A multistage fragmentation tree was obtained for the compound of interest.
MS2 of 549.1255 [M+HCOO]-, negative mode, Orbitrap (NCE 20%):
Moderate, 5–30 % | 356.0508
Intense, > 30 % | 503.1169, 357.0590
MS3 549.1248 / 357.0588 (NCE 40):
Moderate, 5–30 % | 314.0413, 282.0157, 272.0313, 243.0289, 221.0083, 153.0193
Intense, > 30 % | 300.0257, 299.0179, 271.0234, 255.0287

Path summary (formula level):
C25H25O14-, minus C7H12O6 gives C18H13O8-
{"formula": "C24H24O12", "class": "Phenylpropanoids and polyketides > Flavonoids > Flavonoid glycosides", "smiles": "c12c(O)cc(OC)c(OC(C)=O)c1oc(-c1ccc(O)cc1)c(OC1OC(C)C(O)C(O)C1O)c2=O"}
